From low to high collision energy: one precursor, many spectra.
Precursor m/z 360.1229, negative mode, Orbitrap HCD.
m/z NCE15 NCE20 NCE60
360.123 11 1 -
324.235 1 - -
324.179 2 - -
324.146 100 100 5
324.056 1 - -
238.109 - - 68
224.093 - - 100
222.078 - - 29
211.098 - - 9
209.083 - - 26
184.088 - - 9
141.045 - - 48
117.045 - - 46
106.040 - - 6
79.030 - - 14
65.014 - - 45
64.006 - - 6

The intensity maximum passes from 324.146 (C17H18N5O2-) at low energy to 224.093 (C12H10N5-) at high energy.
- Precursor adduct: [M+Cl]-
- What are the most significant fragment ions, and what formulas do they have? 324.146 C17H18N5O2-, 238.109 C13H12N5-, 224.093 C12H10N5-, 222.078 C12H8N5-, 209.083 C12H9N4-
- Suggest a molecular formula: C17H19N5O2
- Predicted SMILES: c1(C)nc(NCC2(O)CCOC2)c2cnn(-c3ccccc3)c2n1
